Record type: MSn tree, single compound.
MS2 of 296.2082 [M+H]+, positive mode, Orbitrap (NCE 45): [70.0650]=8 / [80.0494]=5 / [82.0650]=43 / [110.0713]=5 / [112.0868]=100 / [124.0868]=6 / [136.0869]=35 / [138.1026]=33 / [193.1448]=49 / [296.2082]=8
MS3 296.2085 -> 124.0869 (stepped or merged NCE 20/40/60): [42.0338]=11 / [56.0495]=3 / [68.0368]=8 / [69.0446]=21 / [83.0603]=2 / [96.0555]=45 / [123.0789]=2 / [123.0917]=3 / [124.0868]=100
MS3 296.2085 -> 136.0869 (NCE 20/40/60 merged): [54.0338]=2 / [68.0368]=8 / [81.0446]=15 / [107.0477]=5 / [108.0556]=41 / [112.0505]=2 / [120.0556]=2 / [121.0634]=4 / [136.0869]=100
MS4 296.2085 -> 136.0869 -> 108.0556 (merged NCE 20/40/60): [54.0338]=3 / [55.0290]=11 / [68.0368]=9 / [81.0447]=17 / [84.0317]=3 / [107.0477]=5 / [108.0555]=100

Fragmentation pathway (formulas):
C14H26N5O2+ -(C8H16N2O2)-> C6H10N3+
C14H26N5O2+ -(C7H16N2O2)-> C7H10N3+ -(C2H4)-> C5H6N3+
Formula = C14H25N5O2
Smiles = CCn1ccnc1N1CCN(CC(=O)NCCOC)CC1
